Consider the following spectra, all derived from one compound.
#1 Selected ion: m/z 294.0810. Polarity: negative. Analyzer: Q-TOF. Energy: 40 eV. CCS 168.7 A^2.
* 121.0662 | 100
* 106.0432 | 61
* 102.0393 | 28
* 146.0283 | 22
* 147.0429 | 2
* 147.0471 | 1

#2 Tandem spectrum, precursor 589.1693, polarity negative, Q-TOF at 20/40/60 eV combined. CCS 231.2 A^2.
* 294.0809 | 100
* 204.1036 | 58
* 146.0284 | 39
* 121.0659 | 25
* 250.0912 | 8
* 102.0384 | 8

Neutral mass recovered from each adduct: 295.0883 from 294.0810 as [M-H]-, 295.0883 from 589.1693 as [2M-H]-.
Proposed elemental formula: C14H17NO4S. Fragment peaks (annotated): from the [2M-H]- precursor, 294.0809 C14H16NO4S-; 250.0912 C13H16NO2S-; 204.1036 C12H14NO2-; 146.0284 C5H8NO2S-; 121.0659 C8H9O-. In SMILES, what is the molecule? COc1cccc(CC(=O)NC2(C(=O)O)CCSC2)c1.
